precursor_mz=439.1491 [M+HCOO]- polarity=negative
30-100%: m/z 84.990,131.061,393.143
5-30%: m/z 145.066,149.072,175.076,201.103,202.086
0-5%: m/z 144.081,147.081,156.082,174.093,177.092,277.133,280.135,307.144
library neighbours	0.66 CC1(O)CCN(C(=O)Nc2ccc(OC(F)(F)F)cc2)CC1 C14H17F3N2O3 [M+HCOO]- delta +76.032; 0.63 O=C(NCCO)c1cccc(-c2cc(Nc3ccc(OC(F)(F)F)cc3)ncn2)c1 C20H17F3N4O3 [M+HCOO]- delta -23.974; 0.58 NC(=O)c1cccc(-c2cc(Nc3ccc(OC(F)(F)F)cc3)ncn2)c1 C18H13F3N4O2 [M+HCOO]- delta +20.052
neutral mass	394.1504
formula	C20H21F3N2O3
fragments	393.143 C20H20F3N2O3-; 202.086 C10H11F3N-; 201.103 C12H13N2O-; 175.076 C11H11O2-; 149.072 C8H9N2O-; 145.066 C10H9O-; 131.061 C8H7N2-; 84.990 CF3O-
smiles	c1ccc(OC(F)(F)F)cc1C1(NC(=O)CCc2ccncc2)CCOCC1
instrument	Bruker timsTOF Pro 2
collision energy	40 eV
ccs	210.4
